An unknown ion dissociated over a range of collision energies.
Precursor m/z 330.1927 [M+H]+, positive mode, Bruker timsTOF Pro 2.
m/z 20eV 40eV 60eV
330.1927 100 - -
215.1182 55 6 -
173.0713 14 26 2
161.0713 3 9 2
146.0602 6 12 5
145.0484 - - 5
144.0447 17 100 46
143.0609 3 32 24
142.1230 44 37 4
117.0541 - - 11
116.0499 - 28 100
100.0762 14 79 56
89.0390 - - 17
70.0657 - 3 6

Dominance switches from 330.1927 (C17H24N5O2+) to 116.0499 (C8H6N+) across the collision energy range.
1. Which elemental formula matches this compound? C17H23N5O2
2. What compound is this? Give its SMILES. c1cn(-c2ccccc2C(=O)NCC(C)CN2CCOCC2)nn1
